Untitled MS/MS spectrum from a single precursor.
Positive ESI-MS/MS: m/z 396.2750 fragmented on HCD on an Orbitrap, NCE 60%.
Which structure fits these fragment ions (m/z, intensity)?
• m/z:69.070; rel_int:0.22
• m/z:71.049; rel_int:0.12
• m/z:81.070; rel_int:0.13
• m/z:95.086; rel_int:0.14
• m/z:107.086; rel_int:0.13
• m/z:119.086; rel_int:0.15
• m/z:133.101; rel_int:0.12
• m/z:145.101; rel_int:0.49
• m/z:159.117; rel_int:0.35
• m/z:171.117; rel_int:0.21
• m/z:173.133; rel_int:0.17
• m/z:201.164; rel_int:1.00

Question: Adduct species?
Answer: [M+NH4]+
Question: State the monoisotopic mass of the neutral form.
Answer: 378.2406
Question: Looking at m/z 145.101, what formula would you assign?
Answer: C11H13+
Question: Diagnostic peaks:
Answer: 69.070 = prenyl cation
Question: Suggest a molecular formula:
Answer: C22H34O5
Question: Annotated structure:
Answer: CC(=O)OCC1=CCC2C(C)(C)CCCC2(C)C12CCC(C)(CC(=O)O)O2
Question: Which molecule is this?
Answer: 17-Acetoxygrindelic acid
